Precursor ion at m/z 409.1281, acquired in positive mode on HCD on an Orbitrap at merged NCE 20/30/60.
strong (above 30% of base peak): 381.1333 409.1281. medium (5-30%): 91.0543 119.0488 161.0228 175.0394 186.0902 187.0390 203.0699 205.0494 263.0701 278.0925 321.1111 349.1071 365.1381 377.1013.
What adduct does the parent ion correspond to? [M+H-H2O]+
Molecular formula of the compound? C23H22O8
Resolved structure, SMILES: C=C(C)C1Cc2c(ccc3c2OC2C(O)Oc4cc(OC)c(OC)cc4C2(O)C3=O)O1
